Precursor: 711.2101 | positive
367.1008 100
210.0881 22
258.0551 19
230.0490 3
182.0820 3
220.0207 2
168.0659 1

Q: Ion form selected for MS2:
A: [2M+Na]+
Q: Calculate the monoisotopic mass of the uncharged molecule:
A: 344.1107
Q: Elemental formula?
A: C17H17FN4OS
Q: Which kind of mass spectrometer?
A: Bruker timsTOF Pro 2
Q: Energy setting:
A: 20/40/60 eV combined
Q: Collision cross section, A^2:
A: 254.3
